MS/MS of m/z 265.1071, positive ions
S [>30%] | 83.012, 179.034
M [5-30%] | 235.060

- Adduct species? [M+H]+
- Neutral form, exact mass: 264.0998
- Formulas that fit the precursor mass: C14H16O5 (+0.2 ppm), C8H9FN10 (+1.0 ppm), C12H18F2O2S (+1.0 ppm), C9H17ClN4O3 (+3.4 ppm); 11 CHNOPSFCl formulas within 5 ppm
- Elemental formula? C14H16O5
- Formula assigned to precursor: C14H17O5+
- Which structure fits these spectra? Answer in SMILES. COc1cc(C)c2c(OC)c(C)c(=O)oc2c1OC
- Proposed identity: 4,7,8-trimethoxy-3,5-dimethylchromen-2-one
- Found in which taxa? Leucas inflata, Juniperus sabina
- MS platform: Orbitrap ID-X
- Collision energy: NCE 60
